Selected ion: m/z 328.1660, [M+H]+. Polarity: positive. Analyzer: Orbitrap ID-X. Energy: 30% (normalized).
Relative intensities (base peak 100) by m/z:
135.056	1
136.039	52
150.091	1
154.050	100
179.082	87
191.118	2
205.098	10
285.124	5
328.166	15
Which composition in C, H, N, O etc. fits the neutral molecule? C18H21N3O3
Identify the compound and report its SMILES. c1cccc(OC)c1N1CCN(C(=O)c2cccn(C)c2=O)CC1
